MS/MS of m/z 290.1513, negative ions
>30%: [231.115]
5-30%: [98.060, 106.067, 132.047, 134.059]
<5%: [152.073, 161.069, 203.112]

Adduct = [M-H]-
Formula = C15H21N3O3
Fragments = 231.115 C13H15N2O2-, 152.073 C8H10NO2-, 132.047 C8H6NO-, 106.067 C7H8N-
Groups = amide, alcohol, piperidine
Smiles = NC(=O)CC1(O)CCCN(C(=O)c2cc[nH]c2C2CC2)C1
Name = 2-[1-(2-cyclopropyl-1H-pyrrole-3-carbonyl)-3-hydroxypiperidin-3-yl]acetamide
Instrument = Bruker timsTOF Pro 2
Collision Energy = 40 eV
Ccs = 165.9
